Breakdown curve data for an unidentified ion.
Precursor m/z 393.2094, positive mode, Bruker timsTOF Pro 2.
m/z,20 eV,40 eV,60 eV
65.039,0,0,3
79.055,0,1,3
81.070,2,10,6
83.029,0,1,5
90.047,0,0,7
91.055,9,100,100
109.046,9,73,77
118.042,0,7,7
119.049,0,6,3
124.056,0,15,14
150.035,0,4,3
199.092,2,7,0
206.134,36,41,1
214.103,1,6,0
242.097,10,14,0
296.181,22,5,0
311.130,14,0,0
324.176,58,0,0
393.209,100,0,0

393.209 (C23H26FN4O+) rules the low-energy spectrum, and 91.055 (C7H7+) rules the high-energy one.
adduct: [M+H]+
formula: C23H25FN4O
smiles: O=C(c1ccc(Cn2cncn2)cc1)N(Cc1ccc(F)cc1)C1CCCCC1
